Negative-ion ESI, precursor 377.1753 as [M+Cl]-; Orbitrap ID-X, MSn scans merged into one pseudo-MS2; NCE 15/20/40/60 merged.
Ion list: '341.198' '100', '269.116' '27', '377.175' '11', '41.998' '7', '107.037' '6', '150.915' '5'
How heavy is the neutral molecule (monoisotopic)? 342.2056
Give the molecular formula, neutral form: C19H26N4O2
Parent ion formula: C19H26ClN4O2-
Annotated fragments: 341.198 C19H25N4O2-, 41.998 CNO-
Class-specific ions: 41.998 = cyanate
Ring/double-bond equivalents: 9
What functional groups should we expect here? amide, tertiary amine, benzene ring, pyrazole
Enter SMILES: CN(C)CCOc1ccc(NC(=O)c2n[nH]c3c2CCCCC3)cc1
